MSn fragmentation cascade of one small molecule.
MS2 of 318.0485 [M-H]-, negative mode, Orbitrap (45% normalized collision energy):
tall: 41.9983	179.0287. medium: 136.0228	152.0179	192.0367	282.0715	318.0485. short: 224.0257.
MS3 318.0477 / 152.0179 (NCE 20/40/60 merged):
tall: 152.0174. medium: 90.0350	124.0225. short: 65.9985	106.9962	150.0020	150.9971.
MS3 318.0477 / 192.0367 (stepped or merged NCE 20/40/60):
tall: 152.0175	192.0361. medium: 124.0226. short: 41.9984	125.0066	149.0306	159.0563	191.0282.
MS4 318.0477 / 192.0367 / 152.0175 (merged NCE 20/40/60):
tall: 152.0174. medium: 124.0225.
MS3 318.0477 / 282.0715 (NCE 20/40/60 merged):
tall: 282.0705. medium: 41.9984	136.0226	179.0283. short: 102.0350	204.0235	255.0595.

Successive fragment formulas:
C15H13ClN3OS-, minus ClH gives C15H12N3OS-
formula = C15H14ClN3OS
smiles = Cc1sc2nc(CNc3ccccc3Cl)[nH]c(=O)c2c1C
name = 2-[(2-chloroanilino)methyl]-5,6-dimethylthieno[2,3-d]pyrimidin-4(3H)-one
